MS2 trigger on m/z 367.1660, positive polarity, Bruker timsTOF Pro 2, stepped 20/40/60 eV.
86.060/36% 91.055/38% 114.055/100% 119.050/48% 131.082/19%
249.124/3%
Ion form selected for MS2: [M+H]+
What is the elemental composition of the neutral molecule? C21H22N2O4
Peak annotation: 119.050 C8H7O+; 114.055 C5H8NO2+; 91.055 C7H7+
Report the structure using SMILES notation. O=C(CCCC(=O)NC1COc2ccccc21)NC1COc2ccccc21
